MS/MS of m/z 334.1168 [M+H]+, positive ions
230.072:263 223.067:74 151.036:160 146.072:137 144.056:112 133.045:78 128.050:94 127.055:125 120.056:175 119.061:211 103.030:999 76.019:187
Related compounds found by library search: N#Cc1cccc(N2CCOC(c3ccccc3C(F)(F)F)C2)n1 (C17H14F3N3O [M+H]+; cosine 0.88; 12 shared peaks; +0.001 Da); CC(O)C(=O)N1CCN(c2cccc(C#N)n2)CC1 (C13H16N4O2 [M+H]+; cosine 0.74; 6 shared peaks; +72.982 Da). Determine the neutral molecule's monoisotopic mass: 333.1089. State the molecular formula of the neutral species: C17H14F3N3O. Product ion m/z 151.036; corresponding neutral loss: C8H10FN3O. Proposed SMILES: N#Cc1ccc(N2CCOC(c3ccccc3C(F)(F)F)C2)nc1. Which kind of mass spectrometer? Bruker timsTOF Pro 2. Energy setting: 60 eV. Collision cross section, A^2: 173.3.
